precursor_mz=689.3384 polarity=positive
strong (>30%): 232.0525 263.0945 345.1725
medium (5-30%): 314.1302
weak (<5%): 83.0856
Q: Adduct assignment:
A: [2M+H]+
Q: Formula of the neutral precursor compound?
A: C18H21FN4O2
Q: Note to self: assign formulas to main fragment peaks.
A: 345.1725 C18H22FN4O2+, 314.1302 C17H17FN3O2+
Q: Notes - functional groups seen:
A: amide; benzene ring; pyrazole; aryl fluoride
Q: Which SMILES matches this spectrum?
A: CNC(=O)c1cc(NC(=O)c2cnn(C3CCCCC3)c2)ccc1F
Q: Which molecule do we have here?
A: 1-cyclohexyl-N-[4-fluoro-3-(methylcarbamoyl)phenyl]-1H-pyrazole-4-carboxamide
Q: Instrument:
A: Bruker timsTOF Pro 2
Q: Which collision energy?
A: 20/40/60 eV combined
Q: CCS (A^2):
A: 267.6
